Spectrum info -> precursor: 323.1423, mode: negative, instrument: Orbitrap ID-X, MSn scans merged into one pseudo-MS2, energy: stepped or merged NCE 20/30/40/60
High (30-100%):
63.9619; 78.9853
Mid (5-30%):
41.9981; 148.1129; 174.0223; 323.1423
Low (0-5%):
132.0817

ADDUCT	[M-H]-
FORMULA	C16H24N2O3S
SMILES	CC(C)(C)c1ccc(NC(=O)N2CCC(S(C)(=O)=O)C2)cc1
